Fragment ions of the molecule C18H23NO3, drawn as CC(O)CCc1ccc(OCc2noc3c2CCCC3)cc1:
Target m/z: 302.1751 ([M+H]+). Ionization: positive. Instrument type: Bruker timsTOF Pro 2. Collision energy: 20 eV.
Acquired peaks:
(136.076 91) (C8H10NO+) / (161.097 43) (C11H13O+) / (214.124 46) (C14H16NO+) / (230.118 29) (C14H16NO2+) / (242.119 1000) (C15H16NO2+) / (284.165 282) (C18H22NO2+) / (302.176 25) (C18H24NO3+)
